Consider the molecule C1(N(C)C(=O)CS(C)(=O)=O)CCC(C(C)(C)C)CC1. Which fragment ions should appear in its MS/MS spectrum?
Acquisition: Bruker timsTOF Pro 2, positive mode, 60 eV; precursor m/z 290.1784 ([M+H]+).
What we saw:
134.061, 60
134.028, 45 [C4H8NO2S+]
120.997, 174 [C3H5O3S+]
91.055, 70 [C7H7+]
83.086, 447 [C6H11+]
81.072, 118 [C6H9+]
78.985, 1000 [CH3O2S+]
CCS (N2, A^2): 173.7
